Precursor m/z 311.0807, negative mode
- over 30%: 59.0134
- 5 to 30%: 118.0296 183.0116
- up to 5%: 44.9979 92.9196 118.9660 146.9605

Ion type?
[M+Cl]-
Neutral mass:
276.1110
Predicted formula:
C14H16N2O4
m/z 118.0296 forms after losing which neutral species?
C7H12ClNO3
Which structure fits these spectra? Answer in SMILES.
CC(=O)N(O)C1c2cc(C#N)ccc2OC(C)(C)C1O
Which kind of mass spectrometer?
Orbitrap ID-X
Collision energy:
NCE 60
